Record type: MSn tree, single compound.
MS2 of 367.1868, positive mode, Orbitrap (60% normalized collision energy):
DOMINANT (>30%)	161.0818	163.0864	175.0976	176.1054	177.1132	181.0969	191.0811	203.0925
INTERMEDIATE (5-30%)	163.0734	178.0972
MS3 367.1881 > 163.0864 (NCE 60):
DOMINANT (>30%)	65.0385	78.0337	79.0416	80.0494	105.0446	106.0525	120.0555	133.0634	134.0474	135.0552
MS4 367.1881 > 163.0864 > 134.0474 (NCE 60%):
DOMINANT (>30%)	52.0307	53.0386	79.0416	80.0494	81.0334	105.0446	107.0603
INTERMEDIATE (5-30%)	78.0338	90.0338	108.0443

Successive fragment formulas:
C19H23N6O2+ -(C10H12N4O)-> C9H11N2O+ -(C2H5)-> C7H6N2O+
ADDUCT	[M+H]+
FORMULA	C19H22N6O2
SMILES	CN(C)c1nc2ccc(NC(=O)c3cncc(N4CCOCC4)c3)cc2[nH]1
